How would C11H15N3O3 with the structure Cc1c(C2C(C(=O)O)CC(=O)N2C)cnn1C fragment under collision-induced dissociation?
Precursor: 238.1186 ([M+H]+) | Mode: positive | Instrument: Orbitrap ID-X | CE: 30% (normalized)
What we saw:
70.0648 | 100 (C4H8N+);
135.0913 | 97 (C8H11N2+);
97.0756 | 45 (C5H9N2+);
238.1183 | 45 (C11H16N3O3+);
142.0495 | 37 (C6H8NO3+);
192.1128 | 37 (C10H14N3O+);
161.0706 | 27 (C9H9N2O+);
163.0862 | 22 (C9H11N2O+);
194.1283 | 8 (C10H16N3O+);
179.0813 | 7 (C9H11N2O2+);
220.1077 | 7 (C11H14N3O2+);
133.0756 | 7 (C8H9N2+)
